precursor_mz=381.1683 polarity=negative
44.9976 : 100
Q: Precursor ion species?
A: [M+HCOO]-
Q: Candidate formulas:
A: C18H20N6O (+0.7 ppm), C15H21FN6O2 (-2.7 ppm), C16H30FO2PS (+3.8 ppm); 21 CHNOPSFCl formulas within 5 ppm
Q: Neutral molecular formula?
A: C18H20N6O
Q: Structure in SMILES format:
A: n1(-c2ccccc2C)ncc2c(N3CCC(C(N)=O)CC3)ncnc21
Q: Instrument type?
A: Orbitrap ID-X
Q: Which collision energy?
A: 60% (normalized)
